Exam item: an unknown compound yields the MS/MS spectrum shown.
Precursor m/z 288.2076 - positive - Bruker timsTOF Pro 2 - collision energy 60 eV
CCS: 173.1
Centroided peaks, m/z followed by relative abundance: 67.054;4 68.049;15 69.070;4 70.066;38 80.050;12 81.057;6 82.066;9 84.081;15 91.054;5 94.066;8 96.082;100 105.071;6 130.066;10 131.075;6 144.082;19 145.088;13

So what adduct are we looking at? [M+H]+. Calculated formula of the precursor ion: C17H26N3O+. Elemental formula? C17H25N3O. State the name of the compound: 2-{4-[(4-methylphenyl)amino]piperidin-1-yl}-N-(prop-2-en-1-yl)acetamide. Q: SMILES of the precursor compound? C=CCNC(=O)CN1CCC(Nc2ccc(C)cc2)CC1.
